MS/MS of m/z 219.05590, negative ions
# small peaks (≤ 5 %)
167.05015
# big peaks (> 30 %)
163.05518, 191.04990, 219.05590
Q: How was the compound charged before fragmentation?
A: [M-H]-
Q: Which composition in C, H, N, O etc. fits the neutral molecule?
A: C14H8N2O
Q: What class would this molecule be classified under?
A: Anthracenes
Q: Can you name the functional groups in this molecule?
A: ketone, benzene ring, pyrazole
Q: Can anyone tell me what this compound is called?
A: pyrazolanthrone
Q: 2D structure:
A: O=C1c2ccccc2-c2n[nH]c3cccc1c23
Q: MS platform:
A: Orbitrap ID-X, MSn scans merged into one pseudo-MS2
Q: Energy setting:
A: NCE 20/40/60 merged
